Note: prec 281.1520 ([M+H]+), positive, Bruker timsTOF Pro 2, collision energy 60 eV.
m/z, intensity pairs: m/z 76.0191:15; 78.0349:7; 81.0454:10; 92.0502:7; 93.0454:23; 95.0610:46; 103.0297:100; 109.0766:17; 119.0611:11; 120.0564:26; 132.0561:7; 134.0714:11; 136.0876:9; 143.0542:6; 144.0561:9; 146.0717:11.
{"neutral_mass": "280.1436", "precursor_ion": "C15H17N6+", "fragments": "120.0564 C6H6N3+; 103.0297 C6H3N2+; 95.0610 C5H7N2+; 93.0454 C5H5N2+; 76.0191 C5H2N+", "formula": "C15H16N6", "rdbe": "11", "groups": "aniline nitrogen; nitrile; pyridine; piperazine", "smiles": "C1CN(c2nccnc2C)CCN1c1cccc(C#N)n1"}
